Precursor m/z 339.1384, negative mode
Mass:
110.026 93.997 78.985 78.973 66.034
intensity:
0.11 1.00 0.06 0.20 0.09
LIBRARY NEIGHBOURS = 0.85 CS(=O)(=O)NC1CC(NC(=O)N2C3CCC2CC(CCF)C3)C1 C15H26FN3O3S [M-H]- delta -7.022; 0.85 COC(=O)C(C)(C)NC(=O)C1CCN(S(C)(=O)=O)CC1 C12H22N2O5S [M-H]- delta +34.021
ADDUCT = [M-H]-
NEUTRAL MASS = 340.1457
FORMULA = C16H24N2O4S
PRECURSOR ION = C16H23N2O4S-
FRAGMENTS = 110.026 C5H4NO2-, 93.997 CH4NO2S-, 78.985 CH3O2S-, 78.973 HNO2S-, 66.034 C4H4N-
SMILES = CS(=O)(=O)NCc1ccc(C(=O)NC2CCCC(C3CC3)C2)o1
INSTRUMENT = Bruker timsTOF Pro 2
COLLISION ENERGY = 60 eV
CCS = 189.6
